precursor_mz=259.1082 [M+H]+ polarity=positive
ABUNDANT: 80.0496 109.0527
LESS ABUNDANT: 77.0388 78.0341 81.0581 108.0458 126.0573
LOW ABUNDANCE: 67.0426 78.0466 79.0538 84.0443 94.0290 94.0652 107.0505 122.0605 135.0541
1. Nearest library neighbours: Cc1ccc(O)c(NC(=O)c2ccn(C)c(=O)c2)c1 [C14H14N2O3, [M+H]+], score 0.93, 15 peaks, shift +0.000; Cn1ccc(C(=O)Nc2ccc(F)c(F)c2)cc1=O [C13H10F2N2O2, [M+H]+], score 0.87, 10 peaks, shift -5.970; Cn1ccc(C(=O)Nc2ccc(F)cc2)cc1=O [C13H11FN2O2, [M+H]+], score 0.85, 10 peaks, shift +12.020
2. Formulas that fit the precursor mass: C14H14N2O3 (+1.9 ppm), C11H21ClF2S (-4.4 ppm), C9H15ClN6O (+5.2 ppm), C13H19ClO3 (-5.2 ppm); 25 CHNOPSFCl formulas within 10 ppm
3. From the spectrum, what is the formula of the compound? C14H14N2O3
4. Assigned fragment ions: 109.0527 C6H7NO+; 108.0458 C6H6NO+; 81.0581 C5H7N+; 80.0496 C5H6N+; 78.0466 C6H6+; 78.0341 C5H4N+; 77.0388 C6H5+; 67.0426 C4H5N+
5. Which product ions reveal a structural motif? 77.0388 = phenyl
6. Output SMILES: c1(C)cccc(NC(=O)c2ccn(C)c(=O)c2)c1O
7. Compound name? N-(2-hydroxy-3-methylphenyl)-1-methyl-2-oxo-1,2-dihydropyridine-4-carboxamide
8. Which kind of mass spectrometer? Bruker timsTOF Pro 2
9. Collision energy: 60 eV
10. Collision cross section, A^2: 162.4
